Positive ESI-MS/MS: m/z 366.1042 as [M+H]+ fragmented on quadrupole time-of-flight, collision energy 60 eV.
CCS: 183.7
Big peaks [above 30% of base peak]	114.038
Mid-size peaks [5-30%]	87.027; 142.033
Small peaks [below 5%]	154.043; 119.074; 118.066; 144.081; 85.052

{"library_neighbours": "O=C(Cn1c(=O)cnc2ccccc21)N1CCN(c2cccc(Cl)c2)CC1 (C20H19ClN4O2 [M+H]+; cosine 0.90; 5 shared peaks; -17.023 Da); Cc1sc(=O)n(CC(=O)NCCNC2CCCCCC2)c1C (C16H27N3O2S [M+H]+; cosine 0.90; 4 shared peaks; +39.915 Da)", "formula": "C17H20ClN3O2S", "precursor_ion": "C17H21ClN3O2S+", "smiles": "Cc1sc(=O)n(CC(=O)N2CCNCC2c2ccccc2Cl)c1C"}
